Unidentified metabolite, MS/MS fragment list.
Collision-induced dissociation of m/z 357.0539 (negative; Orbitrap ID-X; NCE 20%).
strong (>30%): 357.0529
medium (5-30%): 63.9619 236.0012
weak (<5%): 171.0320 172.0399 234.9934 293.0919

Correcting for [M-H]-, the parent compound comes out at 357.0539 + 1.0073 = 358.0612 Da.
5 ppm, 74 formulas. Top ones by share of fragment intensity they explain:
C11H15N6O4PS -0.4 ppm, 100%
C12H15ClN6O3S -0.9 ppm, 100%
C10H11FN8O4S +1.1 ppm, 92%
C15H16F2N2O2S2 -2.7 ppm, 100%
C17H14N2O5S -3.3 ppm, 100%
Fragment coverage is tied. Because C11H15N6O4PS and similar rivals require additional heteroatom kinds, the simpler C17H14N2O5S is chosen (-3.3 ppm; RDBE 12).
Identify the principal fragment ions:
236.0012 C10H6NO4S-, loss of C7H7NO
63.9619 O2S-, loss of C17H13N2O3
Which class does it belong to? Naphthalenes / Naphthalene sulfonic acids and derivatives
The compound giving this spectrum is Calmagite, C17H14N2O5S, SMILES c12ccccc1c(S(=O)(=O)O)cc(O)c2N=Nc1cc(C)ccc1O.
